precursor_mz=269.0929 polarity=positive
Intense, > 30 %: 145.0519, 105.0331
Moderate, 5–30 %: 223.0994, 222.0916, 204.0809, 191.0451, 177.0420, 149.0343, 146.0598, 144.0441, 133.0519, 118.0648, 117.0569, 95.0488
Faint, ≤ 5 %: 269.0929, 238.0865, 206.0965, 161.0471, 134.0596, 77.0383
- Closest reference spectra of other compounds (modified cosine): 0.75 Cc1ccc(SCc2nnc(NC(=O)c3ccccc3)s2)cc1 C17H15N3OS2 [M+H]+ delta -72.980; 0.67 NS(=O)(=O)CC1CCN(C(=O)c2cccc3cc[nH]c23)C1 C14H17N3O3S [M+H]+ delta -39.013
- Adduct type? [M+H]+
- Candidate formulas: C10H15F3N2OS (-0.4 ppm), C12H19ClF2S (-2.9 ppm), C15H12N2O3 (+3.1 ppm), C7H13F5N2O3 (+3.7 ppm), C14H17ClO3 (-3.7 ppm); 12 CHNOPSFCl formulas within 5 ppm
- what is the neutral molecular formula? C15H12N2O3
- Identify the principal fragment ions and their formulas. 223.0994 C15H13NO+; 204.0809 C15H10N+; 191.0451 C9H7N2O3+; 145.0519 C9H7NO+; 144.0441 C9H6NO+; 133.0519 C8H7NO+; 117.0569 C8H7N+; 105.0331 C7H5O+
- Translate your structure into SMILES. C(=CC(=O)c1ccccc1)Nc1cccc([N+](=O)[O-])c1
- MS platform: Orbitrap ID-X
- CE: NCE 45
